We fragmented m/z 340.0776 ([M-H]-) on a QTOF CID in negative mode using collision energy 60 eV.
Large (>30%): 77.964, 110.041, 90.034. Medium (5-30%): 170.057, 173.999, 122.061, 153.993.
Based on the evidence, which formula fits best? C14H16FN3O4S. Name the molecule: 2-fluoro-4-{4-oxo-3,9-diazabicyclo[4.2.1]nonane-9-carbonyl}benzene-1-sulfonamide. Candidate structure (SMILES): NS(=O)(=O)c1ccc(C(=O)N2C3CCC2CC(=O)NC3)cc1F.
